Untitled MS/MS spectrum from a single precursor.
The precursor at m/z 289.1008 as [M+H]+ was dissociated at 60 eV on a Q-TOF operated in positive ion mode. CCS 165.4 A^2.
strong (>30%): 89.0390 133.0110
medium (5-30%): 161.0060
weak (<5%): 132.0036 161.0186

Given [M+H]+, one obtains M = 289.1008 - 1.0073 = 288.0935 Da.
Accurate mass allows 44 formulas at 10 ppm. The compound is C15H16N2O2S (+1.0 ppm, 9 rings plus double bonds).
Key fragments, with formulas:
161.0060 C9H5OS+, loss of C6H12N2O
133.0110 C8H5S+, loss of C7H12N2O2
Compound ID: 1-(1-benzothiophene-5-carbonyl)piperidine-4-carboxamide; molecular formula C15H16N2O2S; SMILES NC(=O)C1CCN(C(=O)c2ccc3sccc3c2)CC1
